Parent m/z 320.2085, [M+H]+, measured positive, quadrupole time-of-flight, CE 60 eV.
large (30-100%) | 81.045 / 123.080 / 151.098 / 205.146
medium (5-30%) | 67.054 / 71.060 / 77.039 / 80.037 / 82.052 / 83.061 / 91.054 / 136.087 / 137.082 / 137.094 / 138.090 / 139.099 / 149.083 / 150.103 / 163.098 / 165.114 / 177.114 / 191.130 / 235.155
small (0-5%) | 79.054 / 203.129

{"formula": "C16H25N5O2", "smiles": "CNc1cc(N2CCC(C3OCCC3C(N)=O)CC2)nc(C)n1"}
